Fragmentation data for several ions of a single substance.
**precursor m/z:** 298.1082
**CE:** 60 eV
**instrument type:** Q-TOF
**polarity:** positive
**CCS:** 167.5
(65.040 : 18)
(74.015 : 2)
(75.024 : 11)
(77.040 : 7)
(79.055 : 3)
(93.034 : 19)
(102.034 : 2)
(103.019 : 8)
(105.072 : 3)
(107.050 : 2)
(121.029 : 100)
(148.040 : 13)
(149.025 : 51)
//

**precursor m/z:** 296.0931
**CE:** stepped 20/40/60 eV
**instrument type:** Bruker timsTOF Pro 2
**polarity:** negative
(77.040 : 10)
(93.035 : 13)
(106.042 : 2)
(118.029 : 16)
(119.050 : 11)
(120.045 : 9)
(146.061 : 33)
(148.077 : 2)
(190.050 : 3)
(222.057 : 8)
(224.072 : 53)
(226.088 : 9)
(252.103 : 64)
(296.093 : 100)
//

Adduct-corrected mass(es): 297.1009 from 298.1082 as [M+H]+, 297.1004 from 296.0931 as [M-H]-.
FORMULA: C17H15NO4
FRAGMENTS: from the [M+H]+ precursor, 149.025 C8H5O3+; 148.040 C8H6NO2+; 121.029 C7H5O2+; 93.034 C6H5O+; 65.040 C5H5+
SMILES: O=C(O)c1cccc(C(=O)N2CCOc3ccccc3C2)c1
